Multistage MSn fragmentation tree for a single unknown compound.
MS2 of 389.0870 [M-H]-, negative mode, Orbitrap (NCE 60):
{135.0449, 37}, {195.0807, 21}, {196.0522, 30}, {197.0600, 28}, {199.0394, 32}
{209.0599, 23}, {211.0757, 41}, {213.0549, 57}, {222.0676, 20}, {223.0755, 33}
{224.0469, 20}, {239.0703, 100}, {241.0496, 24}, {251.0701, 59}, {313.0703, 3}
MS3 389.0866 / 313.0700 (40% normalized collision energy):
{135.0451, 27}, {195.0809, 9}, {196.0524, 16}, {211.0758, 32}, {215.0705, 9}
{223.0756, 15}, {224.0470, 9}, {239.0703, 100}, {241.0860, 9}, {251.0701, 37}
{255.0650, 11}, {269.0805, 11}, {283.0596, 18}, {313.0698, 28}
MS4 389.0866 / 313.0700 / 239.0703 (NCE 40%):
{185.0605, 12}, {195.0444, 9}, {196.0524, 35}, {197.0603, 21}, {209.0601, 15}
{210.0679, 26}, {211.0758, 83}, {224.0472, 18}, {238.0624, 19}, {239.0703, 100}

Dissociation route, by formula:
C19H17O9-, minus C2H4O3 gives C17H13O6-
Q: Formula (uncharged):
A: C19H18O9
Q: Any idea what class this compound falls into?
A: Depsides and depsidones
Q: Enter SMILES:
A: COCc1c(O)c(C(=O)O)c(C)c2c1OC(=O)c1c(C)cc(O)c(CO)c1O2
